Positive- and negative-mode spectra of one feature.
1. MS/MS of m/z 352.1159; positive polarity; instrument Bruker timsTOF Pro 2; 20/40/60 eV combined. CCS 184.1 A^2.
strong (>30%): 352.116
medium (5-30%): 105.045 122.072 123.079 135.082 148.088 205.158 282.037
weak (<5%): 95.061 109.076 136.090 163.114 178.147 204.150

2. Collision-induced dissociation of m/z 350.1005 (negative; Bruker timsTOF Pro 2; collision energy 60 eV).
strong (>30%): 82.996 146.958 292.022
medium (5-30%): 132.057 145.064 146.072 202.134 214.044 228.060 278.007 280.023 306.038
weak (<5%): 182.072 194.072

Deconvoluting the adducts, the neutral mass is 351.1086 from 352.1159 as [M+H]+, 351.1078 from 350.1005 as [M-H]-.
formula	C16H21N3O2S2
fragments	from the [M+H]+ precursor, 282.037 C11H12N3O2S2+; 178.147 C11H18N2+; 148.088 C8H10N3+; 122.072 C6H8N3+; 105.045 C6H5N2+
smiles	Cc1cc(NS(=O)(=O)c2ccsc2)cnc1N1CCCCC1C
